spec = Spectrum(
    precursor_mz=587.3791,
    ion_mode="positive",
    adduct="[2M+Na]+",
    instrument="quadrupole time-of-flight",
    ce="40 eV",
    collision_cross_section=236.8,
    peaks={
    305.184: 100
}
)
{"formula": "C15H26N2O3"}
